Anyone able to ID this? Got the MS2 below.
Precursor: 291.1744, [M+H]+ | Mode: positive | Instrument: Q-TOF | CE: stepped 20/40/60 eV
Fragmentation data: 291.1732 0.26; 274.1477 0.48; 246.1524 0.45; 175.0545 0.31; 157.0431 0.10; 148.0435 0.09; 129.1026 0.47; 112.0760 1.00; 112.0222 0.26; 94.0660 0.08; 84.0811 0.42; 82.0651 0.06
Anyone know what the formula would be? C13H26N2O3S
Best-matching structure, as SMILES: CC(C)C(C)(C)CS(=O)(=O)N1CCC(C(N)=O)CC1
